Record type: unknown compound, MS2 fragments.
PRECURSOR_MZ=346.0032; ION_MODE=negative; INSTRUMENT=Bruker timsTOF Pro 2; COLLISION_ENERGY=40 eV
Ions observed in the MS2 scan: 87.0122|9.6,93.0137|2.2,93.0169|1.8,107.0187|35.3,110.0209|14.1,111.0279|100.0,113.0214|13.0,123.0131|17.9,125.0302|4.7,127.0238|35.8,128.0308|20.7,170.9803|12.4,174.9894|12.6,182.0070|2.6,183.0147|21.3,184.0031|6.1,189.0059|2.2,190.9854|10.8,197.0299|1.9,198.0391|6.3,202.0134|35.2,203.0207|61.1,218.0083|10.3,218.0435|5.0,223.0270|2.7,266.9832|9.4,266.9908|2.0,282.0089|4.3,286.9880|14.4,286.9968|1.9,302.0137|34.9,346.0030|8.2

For [M-H]- the neutral molecule weighs 346.0032 + 1.0073 = 347.0105.
Neutral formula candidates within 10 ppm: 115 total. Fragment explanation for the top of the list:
C12H9F3N3O2PS -0.1 ppm, 100%
C8H15ClN3O6PS -0.8 ppm, 100%
C8H6F5N5O3S -1.9 ppm, 100%
C13H11F2NO4S2 +2.1 ppm, 100%
Fragment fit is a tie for C13H11F2NO4S2 and C8H6F5N5O3S. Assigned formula C13H11F2NO4S2 (+2.1 ppm, RDBE 8).
Annotated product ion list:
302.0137 C12H10F2NO2S2-, loss of carbon dioxide (CO2)
266.9832 C11H6FNO2S2-, loss of C2H4FO2
174.9894 C6H7O2S2-, loss of C7H3F2NO2
128.0308 C6H4F2N-, loss of C7H6O4S2
113.0214 C6H3F2-, loss of C7H7NO4S2
111.0279 C6H7S-, loss of C7H3F2NO4S
Each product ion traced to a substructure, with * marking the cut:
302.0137 *c1cc(NS(=O)(=O)c2ccc(CC)s2)c(F)cc1F
174.9894 *S(=O)(=O)c1ccc(CC)s1
128.0308 *Nc1cc(*)c(F)cc1F
113.0214 *c1cc(*)c(F)cc1F
With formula C13H11F2NO4S2, the structure that explains the spectrum is CCc1ccc(S(=O)(=O)Nc2cc(C(=O)O)c(F)cc2F)s1.
